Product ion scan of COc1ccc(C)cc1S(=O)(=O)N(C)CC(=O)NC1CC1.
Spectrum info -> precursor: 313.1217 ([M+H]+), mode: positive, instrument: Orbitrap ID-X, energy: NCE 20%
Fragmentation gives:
44.0494,"18"
185.0269,"15"
191.0486,"4"
203.0374,"41"
228.0692,"100"
